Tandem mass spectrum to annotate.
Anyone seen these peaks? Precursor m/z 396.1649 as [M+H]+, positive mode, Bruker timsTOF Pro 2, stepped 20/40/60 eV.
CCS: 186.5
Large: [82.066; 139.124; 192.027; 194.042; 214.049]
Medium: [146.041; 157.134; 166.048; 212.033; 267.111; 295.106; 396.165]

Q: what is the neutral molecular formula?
C18H20F3N5O2
Putative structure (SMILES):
CC(=O)N(C)C1CCN(C(=O)c2cn(-c3ccccc3C(F)(F)F)nn2)CC1
Proper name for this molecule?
N-methyl-N-(1-{1-[2-(trifluoromethyl)phenyl]-1H-1,2,3-triazole-4-carbonyl}piperidin-4-yl)acetamide
